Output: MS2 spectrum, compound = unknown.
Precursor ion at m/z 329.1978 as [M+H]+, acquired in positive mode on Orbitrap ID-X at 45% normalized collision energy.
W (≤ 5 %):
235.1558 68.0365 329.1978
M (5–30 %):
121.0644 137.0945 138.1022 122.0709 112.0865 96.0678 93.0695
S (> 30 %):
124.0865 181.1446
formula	C18H24N4O2
smiles	N1(C(=O)C(C)Oc2ccccc2)CCN(c2nccn2CC)CC1
